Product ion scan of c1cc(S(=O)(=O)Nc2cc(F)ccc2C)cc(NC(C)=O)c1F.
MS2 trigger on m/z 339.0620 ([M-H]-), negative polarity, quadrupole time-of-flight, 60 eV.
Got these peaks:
**up to 5%** 90.0335	151.0442
**5 to 30%** 91.0193	109.0330	152.0511
**over 30%** 124.0570	131.0382
